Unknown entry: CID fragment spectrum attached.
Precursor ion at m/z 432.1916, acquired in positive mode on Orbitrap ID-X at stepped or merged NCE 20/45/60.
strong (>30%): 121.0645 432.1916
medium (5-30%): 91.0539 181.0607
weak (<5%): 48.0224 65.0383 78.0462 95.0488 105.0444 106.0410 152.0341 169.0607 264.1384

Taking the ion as [M+H]+, the neutral mass is 432.1916 - 1.0073 = 431.1843 Da.
Formula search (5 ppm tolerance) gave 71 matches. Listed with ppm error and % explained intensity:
C25H25N3O4 -0.4 ppm, 99%
C15H23F2N9O4 +0.5 ppm, 99%
C17H29N5O6S +1.1 ppm, 99%
C20H26ClN7O2 +1.6 ppm, 99%
Result: C25H25N3O4 (-0.4 ppm, RDBE 15). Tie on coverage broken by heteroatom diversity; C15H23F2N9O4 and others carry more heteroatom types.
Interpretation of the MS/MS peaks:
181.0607 C8H9N2O3+, loss of C17H17NO
121.0645 C8H9O+, loss of C17H17N3O3
95.0488 C6H7O+, loss of C19H19N3O3
91.0539 C7H7+, loss of C18H19N3O4; benzyl/tropylium
Substructures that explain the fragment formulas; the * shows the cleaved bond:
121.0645 *Cc1cccc(OC)c1
95.0488 *Oc1cccc(*)c1
91.0539 *Cc1cccc(*)c1
Final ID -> COc1cccc(COc2cn(C)c(C(=O)NCCc3c[nH]c4ccccc34)cc2=O)c1 | C25H25N3O4
